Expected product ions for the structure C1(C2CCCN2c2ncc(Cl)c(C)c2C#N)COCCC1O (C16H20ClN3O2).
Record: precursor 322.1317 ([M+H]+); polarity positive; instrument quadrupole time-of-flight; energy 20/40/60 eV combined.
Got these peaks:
151.0065 | 16% (C7H4ClN2+); 153.0224 | 6% (C7H6ClN2+); 168.0336 | 5% (C7H7ClN3+); 178.0192 | 5% (C8H5ClN3+); 180.0334 | 49% (C8H7ClN3+); 203.0381 | 7% (C11H8ClN2+); 205.0419 | 4%; 220.0646 | 77% (C11H11ClN3+); 232.0646 | 4% (C12H11ClN3+); 274.1113 | 6% (C15H17ClN3+); 304.1223 | 100% (C16H19ClN3O+); 322.1327 | 40% (C16H21ClN3O2+)
CCS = 172.8
